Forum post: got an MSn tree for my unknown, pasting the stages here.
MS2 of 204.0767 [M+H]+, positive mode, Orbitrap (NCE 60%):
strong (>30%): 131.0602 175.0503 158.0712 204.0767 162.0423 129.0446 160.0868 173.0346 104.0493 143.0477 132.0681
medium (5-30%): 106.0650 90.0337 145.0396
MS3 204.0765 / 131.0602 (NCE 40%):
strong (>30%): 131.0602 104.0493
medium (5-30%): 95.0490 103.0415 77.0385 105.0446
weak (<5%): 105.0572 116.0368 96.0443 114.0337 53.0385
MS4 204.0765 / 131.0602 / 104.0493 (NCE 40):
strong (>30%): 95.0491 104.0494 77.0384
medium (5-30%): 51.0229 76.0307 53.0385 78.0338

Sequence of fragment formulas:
C10H10N3O2+, minus C2H3NO2 gives C8H7N2+, minus CHN gives C7H6N+
Which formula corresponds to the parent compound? C10H9N3O2. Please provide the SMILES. CNc1ncnc2cc(C(=O)O)ccc12.
